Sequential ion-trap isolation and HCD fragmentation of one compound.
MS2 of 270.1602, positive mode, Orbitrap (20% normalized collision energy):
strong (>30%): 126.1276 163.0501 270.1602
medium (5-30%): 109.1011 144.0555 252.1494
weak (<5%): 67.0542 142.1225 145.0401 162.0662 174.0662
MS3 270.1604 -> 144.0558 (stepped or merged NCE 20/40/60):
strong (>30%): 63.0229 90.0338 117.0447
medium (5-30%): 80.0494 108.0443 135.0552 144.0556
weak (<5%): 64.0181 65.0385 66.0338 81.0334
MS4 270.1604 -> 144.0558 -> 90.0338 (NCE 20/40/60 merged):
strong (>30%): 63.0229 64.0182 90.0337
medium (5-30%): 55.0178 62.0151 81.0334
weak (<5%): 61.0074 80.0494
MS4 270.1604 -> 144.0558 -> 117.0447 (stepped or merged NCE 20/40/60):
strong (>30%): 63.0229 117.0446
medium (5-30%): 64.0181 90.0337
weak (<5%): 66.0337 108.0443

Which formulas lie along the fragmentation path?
C16H20N3O+ -(C8H14O)-> C8H6N3+ -(C2H2N2)-> C6H4N+
C16H20N3O+ -(C8H14O)-> C8H6N3+ -(CHN)-> C7H5N2+
Ionization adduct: [M+H]+. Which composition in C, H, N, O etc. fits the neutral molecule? C16H19N3O. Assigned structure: c1ccnc2c(C(=O)N3CCCC3C3CCC3)c[nH]c12.
